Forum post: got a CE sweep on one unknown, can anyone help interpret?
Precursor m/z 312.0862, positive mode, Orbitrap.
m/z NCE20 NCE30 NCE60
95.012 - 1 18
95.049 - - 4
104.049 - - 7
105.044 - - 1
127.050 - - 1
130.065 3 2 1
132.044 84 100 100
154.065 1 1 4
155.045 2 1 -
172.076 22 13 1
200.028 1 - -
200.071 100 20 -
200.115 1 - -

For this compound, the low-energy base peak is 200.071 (C12H10NO2+) and the high-energy base peak is 132.044 (C8H6NO+).
1. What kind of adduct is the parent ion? [M+H]+
2. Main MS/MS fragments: 200.071 C12H10NO2+, 172.076 C11H10NO+, 132.044 C8H6NO+, 95.012 C5H3O2+
3. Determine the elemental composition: C17H13NO5
4. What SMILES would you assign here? O=C(Nc1ccccc1COC(=O)c1ccco1)c1ccco1
